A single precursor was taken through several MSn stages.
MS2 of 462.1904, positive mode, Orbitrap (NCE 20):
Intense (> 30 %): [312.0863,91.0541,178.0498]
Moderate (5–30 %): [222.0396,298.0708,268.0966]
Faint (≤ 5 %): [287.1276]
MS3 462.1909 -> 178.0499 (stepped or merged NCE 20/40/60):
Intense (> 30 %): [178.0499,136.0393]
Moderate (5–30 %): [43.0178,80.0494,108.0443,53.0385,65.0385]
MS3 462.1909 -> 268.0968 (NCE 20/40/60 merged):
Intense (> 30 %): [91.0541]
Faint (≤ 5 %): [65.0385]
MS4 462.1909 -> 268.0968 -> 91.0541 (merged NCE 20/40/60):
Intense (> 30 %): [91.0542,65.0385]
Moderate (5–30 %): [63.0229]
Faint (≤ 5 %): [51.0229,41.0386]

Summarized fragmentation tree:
C27H28NO6+ -(C18H20O3)-> C9H8NO3+
C27H28NO6+ -(C11H14O3)-> C16H14NO3+ -(C9H7NO3)-> C7H7+
Q: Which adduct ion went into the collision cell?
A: [M+H]+
Q: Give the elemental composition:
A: C27H27NO6
Q: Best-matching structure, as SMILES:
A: C1(c2ccccc2OCCCC)C(C(=O)OCc2ccccc2)=C(N)Oc2cc(C)oc(=O)c21
